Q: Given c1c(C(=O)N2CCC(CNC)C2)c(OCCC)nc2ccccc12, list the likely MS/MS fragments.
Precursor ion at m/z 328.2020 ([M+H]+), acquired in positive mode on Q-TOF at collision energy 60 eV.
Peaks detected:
intense (>30%): 116.050 128.050 172.040 174.056. moderate (5-30%): 89.039 101.039 144.045 156.046 167.074. faint (<5%): 130.066 158.061 168.081.
